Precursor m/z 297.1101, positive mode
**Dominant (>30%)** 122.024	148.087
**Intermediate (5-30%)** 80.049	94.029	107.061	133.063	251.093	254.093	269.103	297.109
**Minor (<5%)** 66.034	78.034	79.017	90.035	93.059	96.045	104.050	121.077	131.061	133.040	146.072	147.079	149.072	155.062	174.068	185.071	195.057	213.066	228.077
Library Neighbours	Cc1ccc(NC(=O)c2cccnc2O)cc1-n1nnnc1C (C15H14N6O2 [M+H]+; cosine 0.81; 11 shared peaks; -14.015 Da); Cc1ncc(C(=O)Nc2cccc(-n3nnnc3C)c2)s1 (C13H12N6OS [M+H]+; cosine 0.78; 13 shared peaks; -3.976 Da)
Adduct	[M+H]+
Formula	C14H12N6O2
Smiles	Cc1nnnn1-c1cccc(NC(=O)c2ccc(=O)[nH]c2)c1
Name	6-hydroxy-N-[3-(5-methyl-1H-1,2,3,4-tetrazol-1-yl)phenyl]pyridine-3-carboxamide
Instrument	Bruker timsTOF Pro 2
Collision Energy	stepped 20/40/60 eV
Ccs	175.8
